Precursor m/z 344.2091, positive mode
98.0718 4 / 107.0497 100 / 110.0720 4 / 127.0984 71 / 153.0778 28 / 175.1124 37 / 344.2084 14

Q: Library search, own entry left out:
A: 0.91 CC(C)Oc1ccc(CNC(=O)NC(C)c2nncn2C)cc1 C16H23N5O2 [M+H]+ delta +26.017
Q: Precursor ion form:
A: [M+H]+
Q: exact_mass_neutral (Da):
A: 343.2008
Q: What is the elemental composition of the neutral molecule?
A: C18H25N5O2
Q: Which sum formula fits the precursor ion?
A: C18H26N5O2+
Q: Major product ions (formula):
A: 175.1124 C12H15O+, 153.0778 C6H9N4O+, 127.0984 C5H11N4+, 110.0720 C5H8N3+, 107.0497 C7H7O+, 98.0718 C4H8N3+
Q: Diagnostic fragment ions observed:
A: 107.0497 = hydroxybenzyl
Q: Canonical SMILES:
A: n1ncn(CC)c1CNC(=O)NCc1ccc(OC2CCCC2)cc1
Q: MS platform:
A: Bruker timsTOF Pro 2
Q: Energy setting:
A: 20 eV
Q: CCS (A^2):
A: 189.1
